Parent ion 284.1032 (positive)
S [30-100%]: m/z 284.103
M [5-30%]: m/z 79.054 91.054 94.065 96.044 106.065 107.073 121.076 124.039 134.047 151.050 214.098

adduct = [M+H]+
candidate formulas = C15H13N3O3 (+0.8 ppm), C7H14F5N3O3 (+1.4 ppm), C9H14N7O2P (+4.5 ppm); 14 CHNOPSFCl formulas within 5 ppm
formula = C15H13N3O3
smiles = Cc1ccc(-n2c(-c3ccc(O)cc3O)n[nH]c2=O)cc1
instrument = Orbitrap ID-X
collision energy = stepped or merged NCE 20/45/60
